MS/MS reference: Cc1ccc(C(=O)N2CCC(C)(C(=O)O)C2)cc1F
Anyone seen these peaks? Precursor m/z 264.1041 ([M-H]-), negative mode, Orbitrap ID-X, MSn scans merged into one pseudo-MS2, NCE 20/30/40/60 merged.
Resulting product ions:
264.1036 [58%]
220.1137 [72%]
152.0513 [27%]
109.0457 [44%]
89.0394 [28%]
41.9983 [100%]
